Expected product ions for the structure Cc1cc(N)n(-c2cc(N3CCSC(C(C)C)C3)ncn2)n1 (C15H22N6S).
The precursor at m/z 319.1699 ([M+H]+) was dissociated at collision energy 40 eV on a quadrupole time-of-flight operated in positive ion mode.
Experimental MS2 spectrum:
98.071 -- 7; 123.067 -- 10; 135.067 -- 9; 136.075 -- 7; 137.083 -- 5; 139.033 -- 8; 149.081 -- 6; 162.078 -- 5; 176.094 -- 6; 191.105 -- 11;
195.070 -- 7; 203.105 -- 100; 217.120 -- 28; 221.062 -- 7; 243.136 -- 10; 249.092 -- 19; 259.167 -- 32; 263.108 -- 11; 319.170 -- 58
